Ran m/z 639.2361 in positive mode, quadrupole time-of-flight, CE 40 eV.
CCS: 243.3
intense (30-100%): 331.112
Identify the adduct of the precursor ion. [2M+Na]+
What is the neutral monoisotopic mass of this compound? 308.1228
Chemical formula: C12H24N2O3S2
